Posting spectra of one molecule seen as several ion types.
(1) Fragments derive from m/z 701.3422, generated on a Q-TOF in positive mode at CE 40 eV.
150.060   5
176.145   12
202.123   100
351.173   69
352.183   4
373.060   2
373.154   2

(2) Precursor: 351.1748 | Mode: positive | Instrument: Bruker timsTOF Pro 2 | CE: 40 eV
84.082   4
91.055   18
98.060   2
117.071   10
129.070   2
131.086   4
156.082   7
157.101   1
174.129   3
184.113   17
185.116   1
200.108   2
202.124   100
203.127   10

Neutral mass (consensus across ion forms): 350.1675 from 701.3422 as [2M+H]+, 350.1675 from 351.1748 as [M+H]+
Formula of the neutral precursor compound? C18H26N2O3S
Fragment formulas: from the [M+H]+ precursor, 202.124 C13H16NO+; 184.113 C13H14N+; 156.082 C11H10N+; 117.071 C9H9+; 91.055 C7H7+
SMILES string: O=C(NC1CCCS(=O)(=O)C1)N1CCCCC1Cc1ccccc1
